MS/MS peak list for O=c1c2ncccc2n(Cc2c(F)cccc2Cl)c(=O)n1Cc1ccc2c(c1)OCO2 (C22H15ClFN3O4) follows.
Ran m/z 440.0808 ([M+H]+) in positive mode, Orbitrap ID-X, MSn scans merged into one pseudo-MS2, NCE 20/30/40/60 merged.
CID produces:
<mzs>51.023 77.038 79.054 95.049 105.033 105.045 135.044 440.080</mzs>
<intensities>0.487 0.347 0.098 0.119 0.105 0.051 1.000 0.034</intensities>
<ion>"" "C6H5+" "C6H7+" "C6H7O+" "C7H5O+" "" "C8H7O2+" "C22H16ClFN3O4+"</ion>
